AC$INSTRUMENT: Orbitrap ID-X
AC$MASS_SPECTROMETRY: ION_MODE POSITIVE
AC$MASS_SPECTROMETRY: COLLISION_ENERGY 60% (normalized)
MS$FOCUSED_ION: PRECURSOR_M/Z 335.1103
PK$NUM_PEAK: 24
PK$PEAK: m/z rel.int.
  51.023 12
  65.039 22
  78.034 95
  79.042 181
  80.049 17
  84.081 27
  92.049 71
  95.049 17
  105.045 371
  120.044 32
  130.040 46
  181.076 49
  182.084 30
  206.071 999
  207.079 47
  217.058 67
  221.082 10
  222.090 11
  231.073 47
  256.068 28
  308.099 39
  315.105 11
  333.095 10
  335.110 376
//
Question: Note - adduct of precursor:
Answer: [M+H]+
Question: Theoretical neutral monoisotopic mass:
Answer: 334.1030
Question: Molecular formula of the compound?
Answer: C19H12F2N4
Question: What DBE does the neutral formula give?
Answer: 15
Question: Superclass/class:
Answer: Pyrimidines and pyrimidine derivatives
Question: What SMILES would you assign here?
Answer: Fc1ccc(Nc2nc(-c3ccncc3)nc3ccccc23)cc1F
